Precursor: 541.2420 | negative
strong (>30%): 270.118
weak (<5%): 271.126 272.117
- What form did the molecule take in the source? [2M-H]-
- Formula: C13H21NO3S
- Instrument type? Bruker timsTOF Pro 2
- Which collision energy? 20 eV
- CCS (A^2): 230.7
